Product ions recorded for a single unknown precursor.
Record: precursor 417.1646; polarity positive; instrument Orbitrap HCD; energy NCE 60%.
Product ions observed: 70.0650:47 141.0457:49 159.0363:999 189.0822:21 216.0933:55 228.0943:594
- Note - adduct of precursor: [M+H]+
- What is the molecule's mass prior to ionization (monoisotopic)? 416.1572
- Precursor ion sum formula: C20H20F3N6O+
- For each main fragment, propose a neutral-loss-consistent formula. 228.0943 C10H12F2N3O+, 216.0933 C12H11FN3+, 159.0363 C6H5F2N2O+, 141.0457 C6H6FN2O+, 70.0650 C4H8N+
- Peak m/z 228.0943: C10H12F2N3O+
- Precursor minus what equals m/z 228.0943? C10H8FN3
- Elemental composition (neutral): C20H19F3N6O
- Unsaturation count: 13
- Which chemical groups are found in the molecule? amide; benzene ring; piperazine; pyrazole; pyrimidine; aryl fluoride
- SMILES: Cn1cc(C(=O)N2CCN(c3ncnc(-c4ccccc4)c3F)CC2)c(C(F)F)n1
